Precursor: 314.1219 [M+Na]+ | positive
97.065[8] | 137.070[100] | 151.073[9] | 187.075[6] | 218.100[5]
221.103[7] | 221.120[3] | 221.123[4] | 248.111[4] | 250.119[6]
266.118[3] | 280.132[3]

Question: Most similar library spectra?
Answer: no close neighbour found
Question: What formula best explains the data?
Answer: C13H17N5O3
Question: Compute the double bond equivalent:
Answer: 8
Question: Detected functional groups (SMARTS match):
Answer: amide; morpholine; pyrazole
Question: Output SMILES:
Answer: Cc1nn(C)c(C)c1C(=O)N1CCOCC1c1ncon1
Question: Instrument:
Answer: Bruker timsTOF Pro 2
Question: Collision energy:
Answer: 40 eV
Question: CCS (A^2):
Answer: 175.3
